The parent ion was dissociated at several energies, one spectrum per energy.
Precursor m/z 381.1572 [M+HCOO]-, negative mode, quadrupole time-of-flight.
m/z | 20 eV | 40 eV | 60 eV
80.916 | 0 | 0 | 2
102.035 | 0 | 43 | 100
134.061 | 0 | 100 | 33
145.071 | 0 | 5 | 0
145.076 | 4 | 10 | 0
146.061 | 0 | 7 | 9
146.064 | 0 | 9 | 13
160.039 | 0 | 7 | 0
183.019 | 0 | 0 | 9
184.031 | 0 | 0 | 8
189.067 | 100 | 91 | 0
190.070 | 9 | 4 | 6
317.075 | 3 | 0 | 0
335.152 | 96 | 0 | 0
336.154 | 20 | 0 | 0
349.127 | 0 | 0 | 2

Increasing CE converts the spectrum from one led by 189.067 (C10H9N2O2-) to one led by 102.035 (C7H4N-).
- Dominant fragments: 335.152 C19H19N4O2-; 189.067 C10H9N2O2-; 134.061 C8H8NO-; 102.035 C7H4N-
- Assigned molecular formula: C19H20N4O2
- Resolved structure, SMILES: CN(Cc1cccc(C#N)c1)C(=O)NCCc1cccc(C(N)=O)c1
- Which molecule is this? 3-[2-({[(3-cyanophenyl)methyl](methyl)carbamoyl}amino)ethyl]benzamide
